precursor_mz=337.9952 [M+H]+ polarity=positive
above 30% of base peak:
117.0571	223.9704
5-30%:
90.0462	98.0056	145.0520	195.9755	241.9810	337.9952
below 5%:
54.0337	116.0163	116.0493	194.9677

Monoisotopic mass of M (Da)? 336.9884
Elemental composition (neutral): C13H12BrN3OS
Precursor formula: C13H13BrN3OS+
MS2 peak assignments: 223.9704 C9H7BrNO+; 145.0520 C9H7NO+; 117.0571 C8H7N+
Structure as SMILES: O=C(NCc1nccs1)c1cc(Br)cnc1C1CC1
Instrument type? Orbitrap ID-X
Collision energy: merged NCE 20/30/60
